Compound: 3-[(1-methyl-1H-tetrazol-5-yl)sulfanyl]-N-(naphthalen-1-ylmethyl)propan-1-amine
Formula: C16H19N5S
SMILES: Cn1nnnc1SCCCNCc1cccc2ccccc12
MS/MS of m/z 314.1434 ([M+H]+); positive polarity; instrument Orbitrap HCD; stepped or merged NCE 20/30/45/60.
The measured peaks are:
[141.070,100]; [314.143,11]; [162.078,6]; [97.011,6]; [150.078,4]; [115.054,3].
